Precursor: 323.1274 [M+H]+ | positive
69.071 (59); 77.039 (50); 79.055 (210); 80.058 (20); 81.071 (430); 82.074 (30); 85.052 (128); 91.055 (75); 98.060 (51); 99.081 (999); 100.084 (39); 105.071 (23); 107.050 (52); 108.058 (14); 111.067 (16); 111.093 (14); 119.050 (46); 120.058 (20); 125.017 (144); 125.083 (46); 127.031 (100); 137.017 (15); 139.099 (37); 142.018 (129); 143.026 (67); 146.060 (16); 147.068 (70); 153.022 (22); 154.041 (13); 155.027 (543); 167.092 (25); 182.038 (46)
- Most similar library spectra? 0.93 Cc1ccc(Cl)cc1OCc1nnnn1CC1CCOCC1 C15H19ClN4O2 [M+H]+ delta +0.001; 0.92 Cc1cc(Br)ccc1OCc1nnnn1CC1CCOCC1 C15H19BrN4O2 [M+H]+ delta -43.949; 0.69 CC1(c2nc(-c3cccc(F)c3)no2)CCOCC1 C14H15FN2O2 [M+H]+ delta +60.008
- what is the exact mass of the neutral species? 322.1197
- Chemical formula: C15H19ClN4O2
- Write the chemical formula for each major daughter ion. 155.027 C8H8ClO+; 127.031 C7H8Cl+; 125.017 C7H6Cl+; 99.081 C6H11O+; 91.055 C7H7+; 85.052 C2H5N4+; 81.071 C6H9+; 79.055 C6H7+
- Deduced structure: Cc1ccc(OCc2nnnn2CC2CCOCC2)c(Cl)c1
- Instrument: Bruker timsTOF Pro 2
- CE: 40 eV
- Collision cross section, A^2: 176.8
